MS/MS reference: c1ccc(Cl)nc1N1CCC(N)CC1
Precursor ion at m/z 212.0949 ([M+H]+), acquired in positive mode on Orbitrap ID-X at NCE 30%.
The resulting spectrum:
ms2 = [
    (55.0543, 3),
    (141.0215, 100),
    (167.0374, 7),
    (195.0688, 31)
]
